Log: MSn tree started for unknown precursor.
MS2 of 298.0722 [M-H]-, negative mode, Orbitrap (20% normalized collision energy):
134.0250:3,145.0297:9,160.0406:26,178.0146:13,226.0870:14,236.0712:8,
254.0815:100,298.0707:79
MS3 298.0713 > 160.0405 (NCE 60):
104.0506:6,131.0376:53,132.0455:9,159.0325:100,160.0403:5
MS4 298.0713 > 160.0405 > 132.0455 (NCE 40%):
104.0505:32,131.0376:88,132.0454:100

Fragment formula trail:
C16H12NO5- -(C7H6O3)-> C9H6NO2- -(CO)-> C8H6NO-
1. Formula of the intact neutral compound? C16H13NO5
2. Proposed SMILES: O=C(C=Cc1ccc(O)cc1)Nc1ccc(O)cc1C(=O)O
3. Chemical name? Avenanthramide A
4. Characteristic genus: Avena
